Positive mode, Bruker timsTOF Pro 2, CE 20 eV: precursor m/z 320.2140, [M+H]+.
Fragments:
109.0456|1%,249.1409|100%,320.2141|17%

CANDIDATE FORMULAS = C18H26FN3O (+2.3 ppm), C10H25N9O3 (-4.1 ppm), C21H25N3 (+5.9 ppm); 13 CHNOPSFCl formulas within 10 ppm
FORMULA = C18H26FN3O
FRAGMENTS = 249.1409 C14H18FN2O+
SMILES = N1(Cc2ccccc2F)CCC(CNC(=O)N2CCCC2)CC1
NAME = N-({1-[(2-fluorophenyl)methyl]piperidin-4-yl}methyl)pyrrolidine-1-carboxamide
